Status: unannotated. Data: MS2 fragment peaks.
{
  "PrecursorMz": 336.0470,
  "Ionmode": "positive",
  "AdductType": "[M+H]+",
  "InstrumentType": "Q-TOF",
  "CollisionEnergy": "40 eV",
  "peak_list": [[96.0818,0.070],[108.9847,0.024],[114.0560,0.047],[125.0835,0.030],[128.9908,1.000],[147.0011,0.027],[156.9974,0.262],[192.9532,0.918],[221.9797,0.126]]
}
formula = C13H15ClFNO4S
name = 1-(3-chloro-5-fluorobenzenesulfonyl)-2-ethylpyrrolidine-3-carboxylic acid
smiles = CCC1C(C(=O)O)CCN1S(=O)(=O)c1cc(F)cc(Cl)c1
